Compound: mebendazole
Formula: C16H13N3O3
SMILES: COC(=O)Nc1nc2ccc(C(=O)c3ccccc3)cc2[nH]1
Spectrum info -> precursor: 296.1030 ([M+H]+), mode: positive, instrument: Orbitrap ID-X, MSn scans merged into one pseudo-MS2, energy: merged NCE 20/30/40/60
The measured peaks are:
big peaks (>30%) at m/z 95.0488 / 105.0332 [C7H5O+] / 264.0762 [C15H10N3O2+] / 296.1028 [C16H14N3O3+].
mid-size peaks (5-30%) at m/z 77.0383 [C6H5+].
small peaks (<5%) at m/z 51.0228 / 53.0384 / 186.0296 [C9H4N3O2+].
